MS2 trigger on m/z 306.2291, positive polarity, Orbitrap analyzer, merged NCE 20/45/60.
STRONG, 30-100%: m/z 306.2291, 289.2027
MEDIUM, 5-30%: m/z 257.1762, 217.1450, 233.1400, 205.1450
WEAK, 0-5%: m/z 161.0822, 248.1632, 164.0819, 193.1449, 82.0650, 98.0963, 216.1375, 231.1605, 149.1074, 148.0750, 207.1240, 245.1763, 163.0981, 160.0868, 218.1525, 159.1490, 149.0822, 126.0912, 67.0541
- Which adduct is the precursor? [M+H]+
- Which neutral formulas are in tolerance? C16H27N5O (+0.9 ppm), C16H35NS2 (+2.4 ppm), C13H28FN5O2 (-2.9 ppm), C14H32N3O2P (-4.6 ppm)
- Give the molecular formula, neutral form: C16H27N5O
- Detected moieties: methoxy, primary amine, piperidine, pyrrolidine, pyrimidine
- Write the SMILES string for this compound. C1(C)CCN(c2cc(N3CC(OC)CC3CN)ncn2)CC1
